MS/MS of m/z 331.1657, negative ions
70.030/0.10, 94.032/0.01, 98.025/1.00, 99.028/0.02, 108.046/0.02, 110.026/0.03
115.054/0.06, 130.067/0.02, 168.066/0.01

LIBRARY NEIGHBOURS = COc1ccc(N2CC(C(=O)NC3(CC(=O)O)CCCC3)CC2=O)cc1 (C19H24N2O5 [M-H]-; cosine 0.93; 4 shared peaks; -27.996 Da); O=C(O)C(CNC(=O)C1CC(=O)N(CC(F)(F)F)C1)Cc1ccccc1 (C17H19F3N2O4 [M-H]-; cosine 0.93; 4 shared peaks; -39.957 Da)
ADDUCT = [M-H]-
NEUTRAL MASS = 332.1736
CANDIDATE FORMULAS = C15H28ClF3O2 (0.0 ppm), C18H24N2O4 (-1.9 ppm), C19H20N6 (-5.9 ppm); 34 CHNOPSFCl formulas within 10 ppm
FORMULA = C18H24N2O4
PRECURSOR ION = C18H23N2O4-
FRAGMENTS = 115.054 C9H7-, 98.025 C4H4NO2-, 70.030 C3H4NO-
NAME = N-[2-(hydroxymethyl)-2,3-dihydro-1H-inden-2-yl]-1-(2-methoxyethyl)-5-oxopyrrolidine-3-carboxamide
SMILES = COCCN1CC(C(=O)NC2(CO)Cc3ccccc3C2)CC1=O
INSTRUMENT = Bruker timsTOF Pro 2
COLLISION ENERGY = 60 eV
CCS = 185.9
